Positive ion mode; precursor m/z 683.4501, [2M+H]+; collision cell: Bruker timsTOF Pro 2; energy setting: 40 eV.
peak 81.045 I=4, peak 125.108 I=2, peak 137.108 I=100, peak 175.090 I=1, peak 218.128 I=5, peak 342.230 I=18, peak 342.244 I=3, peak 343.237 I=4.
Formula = C19H27N5O
Precursor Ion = C38H55N10O2+
Rdbe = 9
Smiles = O=C1CC(CNCc2cnn(CC(C)C)c2)C(c2cccnc2)N1C
